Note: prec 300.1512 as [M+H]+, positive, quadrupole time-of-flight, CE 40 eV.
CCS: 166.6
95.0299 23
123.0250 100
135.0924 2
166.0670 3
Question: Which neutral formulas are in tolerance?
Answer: C9H20ClF2N7 (+0.8 ppm), C17H18FN3O (+1.8 ppm), C16H23ClFNO (-4.3 ppm), C11H20F3N3O3 (-5.9 ppm), C12H18F5N3 (+6.1 ppm); 26 CHNOPSFCl formulas within 10 ppm
Question: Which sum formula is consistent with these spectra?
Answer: C17H18FN3O
Question: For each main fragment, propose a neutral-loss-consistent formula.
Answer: 166.0670 C9H9FNO+; 123.0250 C7H4FO+; 95.0299 C6H4F+
Question: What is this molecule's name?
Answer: 1-(4-fluorobenzoyl)-4-(6-methylpyridin-2-yl)piperazine
Question: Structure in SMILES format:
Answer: Cc1cccc(N2CCN(C(=O)c3ccc(F)cc3)CC2)n1
